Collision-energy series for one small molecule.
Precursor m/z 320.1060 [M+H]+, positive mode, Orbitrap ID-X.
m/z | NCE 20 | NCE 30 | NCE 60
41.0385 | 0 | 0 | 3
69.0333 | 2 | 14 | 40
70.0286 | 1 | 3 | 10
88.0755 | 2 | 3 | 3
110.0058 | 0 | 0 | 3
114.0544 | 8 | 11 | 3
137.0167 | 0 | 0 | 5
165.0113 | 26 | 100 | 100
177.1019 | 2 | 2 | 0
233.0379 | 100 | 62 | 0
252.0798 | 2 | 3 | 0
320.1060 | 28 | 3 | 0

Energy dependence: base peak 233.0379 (C11H9N2O2S+) at low CE -> 165.0113 (C7H5N2OS+) at high CE.
Fragments: 233.0379 C11H9N2O2S+; 165.0113 C7H5N2OS+; 114.0544 C5H8NO2+; 69.0333 C4H5O+
Formula: C15H17N3O3S
Smiles: Cc1c(C(=O)N2CCOCC2)sc(NC(=O)C2CC2)c1C#N
